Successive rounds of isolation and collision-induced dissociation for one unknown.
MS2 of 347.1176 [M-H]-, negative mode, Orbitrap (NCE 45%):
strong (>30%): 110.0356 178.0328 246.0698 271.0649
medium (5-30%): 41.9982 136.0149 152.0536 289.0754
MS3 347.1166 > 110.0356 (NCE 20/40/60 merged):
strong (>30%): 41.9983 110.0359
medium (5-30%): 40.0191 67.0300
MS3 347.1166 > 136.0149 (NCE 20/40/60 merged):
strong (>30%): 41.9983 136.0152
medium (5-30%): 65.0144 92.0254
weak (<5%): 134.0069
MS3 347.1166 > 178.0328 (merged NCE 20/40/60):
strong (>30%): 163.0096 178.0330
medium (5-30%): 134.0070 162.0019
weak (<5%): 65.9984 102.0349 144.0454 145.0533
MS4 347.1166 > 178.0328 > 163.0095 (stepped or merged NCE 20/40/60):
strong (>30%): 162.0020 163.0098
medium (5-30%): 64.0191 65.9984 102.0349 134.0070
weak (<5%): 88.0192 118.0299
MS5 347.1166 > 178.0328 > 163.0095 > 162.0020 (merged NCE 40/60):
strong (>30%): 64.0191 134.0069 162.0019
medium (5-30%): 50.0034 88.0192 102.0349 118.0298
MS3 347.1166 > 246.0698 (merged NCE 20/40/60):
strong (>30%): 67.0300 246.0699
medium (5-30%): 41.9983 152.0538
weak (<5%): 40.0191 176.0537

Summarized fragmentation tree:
C16H19N4O3S- -(C12H15NO2S)-> C4H4N3O-
C16H19N4O3S- -(C7H11N3O2)-> C9H8NOS- -(CH3)-> C8H5NOS- -(H)-> C8H4NOS-
C16H19N4O3S- -(C4H7NO2)-> C12H12N3OS-
Molecular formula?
C16H20N4O3S
SMILES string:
CC1(C)OC(C)(C)Cc2c1sc(NC(=O)c1ccn[nH]1)c2C(N)=O
